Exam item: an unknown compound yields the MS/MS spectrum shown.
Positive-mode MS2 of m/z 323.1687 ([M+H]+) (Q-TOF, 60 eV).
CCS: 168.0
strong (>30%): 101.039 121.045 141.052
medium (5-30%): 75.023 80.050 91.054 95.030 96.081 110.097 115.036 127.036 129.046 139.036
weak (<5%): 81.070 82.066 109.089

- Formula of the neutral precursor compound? C16H20F2N4O
- Structure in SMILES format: c1(F)cc(CCN2CCCC(O)(Cn3ccnn3)C2)ccc1F
- Exam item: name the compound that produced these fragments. 1-[2-(3,4-difluorophenyl)ethyl]-3-[(1H-1,2,3-triazol-1-yl)methyl]piperidin-3-ol
